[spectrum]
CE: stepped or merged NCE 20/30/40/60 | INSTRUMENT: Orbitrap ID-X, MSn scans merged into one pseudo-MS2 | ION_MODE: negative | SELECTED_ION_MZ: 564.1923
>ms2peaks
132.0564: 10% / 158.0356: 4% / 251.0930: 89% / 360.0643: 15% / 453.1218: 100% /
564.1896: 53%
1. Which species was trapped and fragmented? [M-H]-
2. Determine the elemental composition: C31H28ClN7O2
3. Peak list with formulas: 453.1218 C25H18ClN6O-
4. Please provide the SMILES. CN(C)CC=CC(=O)Nc1ccc(C(=O)Nc2cccc(Nc3ncc(Cl)c(-c4c[nH]c5ccccc45)n3)c2)cc1
5. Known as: THZ1
